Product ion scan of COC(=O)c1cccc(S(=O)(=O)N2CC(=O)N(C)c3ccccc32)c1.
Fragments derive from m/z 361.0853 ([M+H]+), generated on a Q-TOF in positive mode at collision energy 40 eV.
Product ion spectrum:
s (>30%): [168.996	161.071	133.076]
m (5-30%): [141.001	132.068	131.061	122.990	104.026	92.050]
w (<5%): [301.064	170.992	145.077	76.031]
Ion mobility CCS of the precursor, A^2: 168.7
